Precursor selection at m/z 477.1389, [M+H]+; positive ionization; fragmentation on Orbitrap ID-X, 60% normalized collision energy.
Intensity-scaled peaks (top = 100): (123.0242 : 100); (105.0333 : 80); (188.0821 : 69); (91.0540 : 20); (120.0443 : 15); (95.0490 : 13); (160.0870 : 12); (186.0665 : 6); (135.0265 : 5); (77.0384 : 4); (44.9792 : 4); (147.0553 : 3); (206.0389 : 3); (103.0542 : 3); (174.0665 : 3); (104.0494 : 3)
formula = C25H21FN4O3S
groups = amide, ketone, methoxy, thioether, benzene ring, aryl fluoride
smiles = COc1ccccc1-n1c(CNC(=O)c2ccccc2F)nnc1SCC(=O)c1ccccc1
